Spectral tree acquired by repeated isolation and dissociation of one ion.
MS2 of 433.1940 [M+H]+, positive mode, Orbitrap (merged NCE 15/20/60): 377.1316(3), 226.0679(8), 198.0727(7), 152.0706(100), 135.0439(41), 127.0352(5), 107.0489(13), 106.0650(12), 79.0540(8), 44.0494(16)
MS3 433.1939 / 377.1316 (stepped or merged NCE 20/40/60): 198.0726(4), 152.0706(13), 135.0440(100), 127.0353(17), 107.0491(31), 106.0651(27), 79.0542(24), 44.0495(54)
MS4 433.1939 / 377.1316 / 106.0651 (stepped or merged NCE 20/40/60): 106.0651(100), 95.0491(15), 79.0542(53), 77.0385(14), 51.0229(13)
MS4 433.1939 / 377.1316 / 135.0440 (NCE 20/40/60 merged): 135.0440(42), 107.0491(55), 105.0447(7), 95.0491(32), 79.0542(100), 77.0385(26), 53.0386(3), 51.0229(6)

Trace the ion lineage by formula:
C23H27F2N2O4+, minus C4H8 gives C19H19F2N2O4+, minus C12H11F2NO4 gives C7H8N+
C23H27F2N2O4+, minus C4H8 gives C19H19F2N2O4+, minus C11H12F2N2O2 gives C8H7O2+
Proposed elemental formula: C23H26F2N2O4. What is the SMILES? CC(NC(=O)Cc1cc(F)cc(F)c1)C(=O)NC(C(=O)OC(C)(C)C)c1ccccc1. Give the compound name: dapt.
